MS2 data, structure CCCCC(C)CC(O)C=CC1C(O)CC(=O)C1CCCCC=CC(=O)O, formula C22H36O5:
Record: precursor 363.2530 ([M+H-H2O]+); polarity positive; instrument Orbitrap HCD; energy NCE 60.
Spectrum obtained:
81.069 : 1000
67.054 : 542
91.054 : 514
79.054 : 505
55.054 : 435
95.085 : 338
93.069 : 325
69.070 : 236
105.069 : 234
131.085 : 197
